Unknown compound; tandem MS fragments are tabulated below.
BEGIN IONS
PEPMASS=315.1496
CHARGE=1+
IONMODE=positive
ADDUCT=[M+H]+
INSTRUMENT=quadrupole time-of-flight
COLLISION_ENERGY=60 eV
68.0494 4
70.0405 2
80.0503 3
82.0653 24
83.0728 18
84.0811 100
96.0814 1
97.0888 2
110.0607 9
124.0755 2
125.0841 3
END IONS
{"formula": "C13H22N4O3S", "groups": "amide; piperidine", "smiles": "CC(C)CS(=O)(=O)CC(=O)N1CCCC(n2cncn2)C1", "name": "2-(2-methylpropanesulfonyl)-1-[3-(1H-1,2,4-triazol-1-yl)piperidin-1-yl]ethan-1-one"}
